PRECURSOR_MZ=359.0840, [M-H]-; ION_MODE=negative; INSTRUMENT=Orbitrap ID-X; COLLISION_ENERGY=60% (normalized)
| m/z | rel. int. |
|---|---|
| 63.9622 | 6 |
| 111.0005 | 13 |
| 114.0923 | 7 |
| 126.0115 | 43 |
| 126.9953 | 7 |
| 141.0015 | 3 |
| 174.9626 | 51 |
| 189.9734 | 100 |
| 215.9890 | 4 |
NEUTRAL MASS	360.0911
FORMULA	C15H21ClN2O4S
FRAGMENTS	189.9734 C6H5ClNO2S-, 174.9626 C6H4ClO2S-, 114.0923 C6H12NO-, 111.0005 C6H4Cl-, 63.9622 O2S-
SMILES	CC(NS(=O)(=O)c1ccc(Cl)cc1)C(=O)NCC1(O)CCCC1
